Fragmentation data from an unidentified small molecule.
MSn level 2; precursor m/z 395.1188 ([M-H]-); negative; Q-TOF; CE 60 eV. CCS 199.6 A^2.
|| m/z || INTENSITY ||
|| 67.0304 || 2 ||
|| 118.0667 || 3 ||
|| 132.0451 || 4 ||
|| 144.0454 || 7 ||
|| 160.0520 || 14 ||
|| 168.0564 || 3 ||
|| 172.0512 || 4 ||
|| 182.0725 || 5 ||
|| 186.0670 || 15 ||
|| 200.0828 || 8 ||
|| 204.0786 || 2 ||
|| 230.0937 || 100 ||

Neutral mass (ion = [M-H]-): 395.1188 + 1.0073 = 396.1261 Da.
168 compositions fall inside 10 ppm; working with C20H20N4O3S (+1.2 ppm; RDBE 13).
The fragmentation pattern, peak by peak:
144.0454 C9H6NO-, loss of C11H13N3O2S
132.0451 C8H6NO-, loss of C12H13N3O2S
118.0667 C8H8N-, loss of C12H11N3O3S
The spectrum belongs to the C20H20N4O3S compound COc1cccc(-c2nsc(NC(=O)c3ccccc3N3CCOCC3)n2)c1.
